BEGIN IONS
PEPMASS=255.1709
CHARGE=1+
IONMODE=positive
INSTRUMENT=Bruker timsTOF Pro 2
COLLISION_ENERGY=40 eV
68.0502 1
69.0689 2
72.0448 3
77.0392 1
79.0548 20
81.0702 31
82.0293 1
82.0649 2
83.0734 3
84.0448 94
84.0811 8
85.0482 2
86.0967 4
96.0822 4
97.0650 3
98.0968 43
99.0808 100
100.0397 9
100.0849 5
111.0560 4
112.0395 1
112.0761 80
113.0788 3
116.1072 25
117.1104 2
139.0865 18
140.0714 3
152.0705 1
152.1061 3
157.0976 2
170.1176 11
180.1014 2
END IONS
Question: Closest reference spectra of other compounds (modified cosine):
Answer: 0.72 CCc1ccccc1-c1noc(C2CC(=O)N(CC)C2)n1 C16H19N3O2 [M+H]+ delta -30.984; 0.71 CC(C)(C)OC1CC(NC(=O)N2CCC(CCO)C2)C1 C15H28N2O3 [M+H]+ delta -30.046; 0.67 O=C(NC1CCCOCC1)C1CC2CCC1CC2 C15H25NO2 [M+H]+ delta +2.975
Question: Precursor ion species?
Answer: [M+H]+
Question: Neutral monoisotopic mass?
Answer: 254.1630
Question: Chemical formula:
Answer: C13H22N2O3
Question: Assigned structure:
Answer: CCN1CC(C(=O)NC2(C)CCOC2C)CC1=O
